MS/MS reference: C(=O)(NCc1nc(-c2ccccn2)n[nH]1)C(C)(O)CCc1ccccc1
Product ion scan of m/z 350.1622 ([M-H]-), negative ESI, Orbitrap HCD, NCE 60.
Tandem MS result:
strong (>30%): 174.079 158.060 41.014
medium (5-30%): 190.049 147.082 145.052 131.050
